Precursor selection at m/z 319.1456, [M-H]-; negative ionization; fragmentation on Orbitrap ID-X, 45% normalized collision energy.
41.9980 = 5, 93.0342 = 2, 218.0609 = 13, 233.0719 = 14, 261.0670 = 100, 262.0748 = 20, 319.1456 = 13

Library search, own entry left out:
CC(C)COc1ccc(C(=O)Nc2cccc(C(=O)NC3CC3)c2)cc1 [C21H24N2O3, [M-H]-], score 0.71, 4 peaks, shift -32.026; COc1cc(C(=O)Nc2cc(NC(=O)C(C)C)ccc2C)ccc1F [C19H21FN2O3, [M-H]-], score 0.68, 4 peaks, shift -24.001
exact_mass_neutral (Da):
320.1525
Candidate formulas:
C13H20N8S (-0.9 ppm), C20H20N2O2 (+1.2 ppm), C12H21F5N2O2 (+1.7 ppm), C17H24ClF3 (+3.2 ppm), C19H25ClO2 (-4.5 ppm); 19 CHNOPSFCl formulas within 5 ppm
What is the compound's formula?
C20H20N2O2
Which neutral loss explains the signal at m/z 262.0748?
C4H9
Resolved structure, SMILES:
c1cc(C(=O)Nc2cccc3ncccc23)ccc1OCC(C)C
